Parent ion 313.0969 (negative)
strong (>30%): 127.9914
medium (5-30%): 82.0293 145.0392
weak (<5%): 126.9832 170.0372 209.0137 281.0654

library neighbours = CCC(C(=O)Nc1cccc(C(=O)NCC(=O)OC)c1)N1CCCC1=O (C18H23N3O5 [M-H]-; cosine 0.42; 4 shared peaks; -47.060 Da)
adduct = [M-H]-
formula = C14H19ClN2O4
smiles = COC(=O)CCCNC(=O)c1cnc(OC(C)C)c(Cl)c1
instrument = Bruker timsTOF Pro 2
collision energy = 40 eV
ccs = 182.9
